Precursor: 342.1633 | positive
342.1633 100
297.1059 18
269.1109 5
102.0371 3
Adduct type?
[M+H]+
Candidate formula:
C19H23N3OS
Elemental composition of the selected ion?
C19H24N3OS+
Peak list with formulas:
297.1059 C17H17N2OS+; 269.1109 C16H17N2S+
Compound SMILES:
Cc1cccc(-c2nc3c(c(SCC(=O)N(C)C)n2)CCCC3)c1
MS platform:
Orbitrap ID-X
Collision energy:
NCE 20
